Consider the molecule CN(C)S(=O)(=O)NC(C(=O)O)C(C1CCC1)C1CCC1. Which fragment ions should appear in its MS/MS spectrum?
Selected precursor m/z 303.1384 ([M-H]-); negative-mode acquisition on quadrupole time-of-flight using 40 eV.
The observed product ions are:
63.9612, 25 (O2S-)
64.9694, 68 (HO2S-)
79.9565, 55 (O3S-)
80.9640, 11
174.0225, 21 (C6H8NO3S-)
202.0536, 78 (C8H12NO3S-)
230.0849, 100 (C10H16NO3S-)
